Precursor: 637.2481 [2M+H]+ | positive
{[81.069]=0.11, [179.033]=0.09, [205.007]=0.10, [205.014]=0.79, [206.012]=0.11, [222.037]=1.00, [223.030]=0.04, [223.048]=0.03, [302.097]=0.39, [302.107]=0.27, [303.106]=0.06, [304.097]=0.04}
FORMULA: C17H19FN2OS
FRAGMENTS: 222.037 C14H8NS+; 179.033 C10H8FS+; 81.069 C6H9+
SMILES: NC1CCC(NC(=O)c2cc(-c3ccc(F)cc3)cs2)CC1
INSTRUMENT: Bruker timsTOF Pro 2
COLLISION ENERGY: 60 eV
CCS: 276.9
